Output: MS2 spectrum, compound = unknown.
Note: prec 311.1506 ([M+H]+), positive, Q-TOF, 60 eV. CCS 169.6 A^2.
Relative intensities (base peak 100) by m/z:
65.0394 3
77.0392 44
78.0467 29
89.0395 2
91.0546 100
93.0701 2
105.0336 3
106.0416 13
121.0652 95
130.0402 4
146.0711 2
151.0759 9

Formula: C17H18N4O2
Smiles: COc1ccc(CN(C)c2ccc3nccnc3n2)c(OC)c1
